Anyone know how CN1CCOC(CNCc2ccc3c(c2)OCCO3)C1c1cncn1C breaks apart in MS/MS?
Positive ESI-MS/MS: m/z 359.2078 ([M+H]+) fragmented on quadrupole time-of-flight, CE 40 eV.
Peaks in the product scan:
High (> 30 %) at m/z 149.060 [C9H9O2+].
Mid (5–30 %) at m/z 83.061 [C4H7N2+]; 100.076 [C5H10NO+]; 112.076 [C6H10NO+]; 125.072 [C6H9N2O+].
Low (≤ 5 %) at m/z 182.129 [C9H16N3O+].
Collision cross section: 177.8
